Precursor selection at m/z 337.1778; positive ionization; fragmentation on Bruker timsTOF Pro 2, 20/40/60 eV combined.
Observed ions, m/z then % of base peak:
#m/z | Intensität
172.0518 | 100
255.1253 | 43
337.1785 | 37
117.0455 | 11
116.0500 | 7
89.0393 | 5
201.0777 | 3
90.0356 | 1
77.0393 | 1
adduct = [M+H]+
formula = C18H20N6O
smiles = Cc1cnn(C2CCCN(C(=O)c3cnn(-c4ccccc4)n3)C2)c1
